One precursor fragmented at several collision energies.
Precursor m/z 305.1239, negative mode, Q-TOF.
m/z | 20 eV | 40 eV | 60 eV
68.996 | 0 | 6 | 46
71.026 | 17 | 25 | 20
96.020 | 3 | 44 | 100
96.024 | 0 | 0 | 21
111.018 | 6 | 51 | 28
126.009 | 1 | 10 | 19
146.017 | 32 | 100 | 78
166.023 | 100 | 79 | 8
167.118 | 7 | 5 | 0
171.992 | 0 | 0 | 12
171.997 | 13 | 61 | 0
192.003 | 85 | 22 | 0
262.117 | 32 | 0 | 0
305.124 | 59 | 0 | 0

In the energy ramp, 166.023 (C4H3F3N3O-) starts as the base peak and 96.020 (C3H2N3O-) ends as it.
Adduct	[M-H]-
Fragments	192.003 C5HF3N3O2-, 171.997 C5F2N3O2-, 166.023 C4H3F3N3O-, 146.017 C4H2F2N3O-, 126.009 C4HFN3O-, 111.018 C2H2F3N2-, 96.020 C3H2N3O-, 71.026 C2H3N2O-
Formula	C12H17F3N4O2
Smiles	CCCC1(CNC(=O)NCc2nc(C(F)(F)F)no2)CC1
Name	3-[(1-propylcyclopropyl)methyl]-1-{[3-(trifluoromethyl)-1,2,4-oxadiazol-5-yl]methyl}urea
